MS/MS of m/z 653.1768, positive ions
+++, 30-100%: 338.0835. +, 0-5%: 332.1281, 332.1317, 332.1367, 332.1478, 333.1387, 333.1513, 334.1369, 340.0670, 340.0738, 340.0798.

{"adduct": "[2M+Na]+", "formula": "C14H18FNO4S", "instrument": "Bruker timsTOF Pro 2", "collision_energy": "40 eV", "ccs": "248.1"}
